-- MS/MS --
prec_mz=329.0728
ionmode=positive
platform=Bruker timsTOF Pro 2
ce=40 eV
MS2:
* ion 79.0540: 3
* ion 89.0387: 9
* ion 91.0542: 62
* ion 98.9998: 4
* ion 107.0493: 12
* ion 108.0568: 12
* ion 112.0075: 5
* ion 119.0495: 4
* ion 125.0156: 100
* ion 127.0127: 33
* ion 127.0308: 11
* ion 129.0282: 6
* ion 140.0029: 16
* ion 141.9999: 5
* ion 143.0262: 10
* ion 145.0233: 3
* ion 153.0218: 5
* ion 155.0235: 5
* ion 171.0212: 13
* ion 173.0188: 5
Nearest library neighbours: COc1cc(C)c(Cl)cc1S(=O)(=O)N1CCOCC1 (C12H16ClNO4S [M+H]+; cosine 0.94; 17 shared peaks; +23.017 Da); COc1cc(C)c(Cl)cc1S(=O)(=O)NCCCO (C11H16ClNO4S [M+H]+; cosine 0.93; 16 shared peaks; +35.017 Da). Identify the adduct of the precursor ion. [M+H]+. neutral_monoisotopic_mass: 328.0648. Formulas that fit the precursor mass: C14H17ClN2O3S (+2.1 ppm), C15H10ClFN6 (+4.8 ppm), C11H15ClF2N2O5 (+5.4 ppm), C10H18F5O2PS (-9.2 ppm); 94 CHNOPSFCl formulas within 10 ppm. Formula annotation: C14H17ClN2O3S. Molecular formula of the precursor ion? C14H18ClN2O3S+. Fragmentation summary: 140.0029 C7H5ClO+; 125.0156 C7H6Cl+; 91.0542 C7H7+. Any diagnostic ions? 125.0156 = chlorobenzyl. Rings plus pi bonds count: 7. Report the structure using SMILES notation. COc1cc(C)c(Cl)cc1S(=O)(=O)n1ccnc1C(C)C. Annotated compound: 1-(5-chloro-2-methoxy-4-methylbenzenesulfonyl)-2-(propan-2-yl)-1H-imidazole.
